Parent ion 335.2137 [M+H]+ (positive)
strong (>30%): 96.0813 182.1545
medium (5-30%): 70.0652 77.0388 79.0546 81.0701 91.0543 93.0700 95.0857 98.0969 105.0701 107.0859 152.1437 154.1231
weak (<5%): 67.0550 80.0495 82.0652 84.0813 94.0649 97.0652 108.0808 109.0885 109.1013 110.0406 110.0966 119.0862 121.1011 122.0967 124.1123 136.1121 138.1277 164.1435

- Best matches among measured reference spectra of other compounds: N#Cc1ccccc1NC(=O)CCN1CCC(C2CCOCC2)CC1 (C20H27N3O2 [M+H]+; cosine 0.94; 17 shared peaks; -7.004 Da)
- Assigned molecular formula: C19H27FN2O2
- Assign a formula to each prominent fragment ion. 182.1545 C11H20NO+, 152.1437 C10H18N+, 96.0813 C6H10N+, 95.0857 C7H11+, 93.0700 C7H9+
- Report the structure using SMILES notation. O=C(CCN1CCC(C2CCOCC2)CC1)Nc1ccccc1F
- Instrument: Bruker timsTOF Pro 2
- CE: 60 eV
- CCS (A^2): 188.6
